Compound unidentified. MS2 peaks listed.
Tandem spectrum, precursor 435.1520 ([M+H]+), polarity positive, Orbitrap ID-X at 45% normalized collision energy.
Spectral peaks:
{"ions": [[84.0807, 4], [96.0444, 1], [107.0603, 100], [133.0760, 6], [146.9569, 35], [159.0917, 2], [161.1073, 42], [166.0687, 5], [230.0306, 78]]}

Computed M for [M+H]+: 435.1520 - 1.0073 = 434.1447
5 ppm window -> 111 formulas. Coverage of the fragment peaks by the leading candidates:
C20H26N4O3S2 +0.2 ppm, 100%
C16H23FN4O9 -0.4 ppm, 98%
C18H26ClF2N4O2P -0.6 ppm, 98%
No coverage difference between C20H26N4O3S2 and C16H23FN4O9 was observed; formula = C20H26N4O3S2 (+0.2 ppm, RDBE 10).
Proposed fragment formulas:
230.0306 C9H12NO2S2+, loss of C11H15N3O
161.1073 C10H13N2+, loss of C10H14N2O3S2
146.9569 C4H3O2S2+, loss of C16H24N4O
133.0760 C8H9N2+, loss of C12H18N2O3S2
107.0603 C6H7N2+, loss of C14H20N2O3S2
Fragment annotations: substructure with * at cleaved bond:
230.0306 *C1CCCCN1S(=O)(=O)c1cccs1
161.1073 *C1CCN(c2ccccn2)CC1
146.9569 *S(=O)(=O)c1cccs1
What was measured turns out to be c1cccc(N2CCC(NC(=O)C3CCCCN3S(=O)(=O)c3cccs3)CC2)n1, i.e. C20H26N4O3S2.
Stereochemical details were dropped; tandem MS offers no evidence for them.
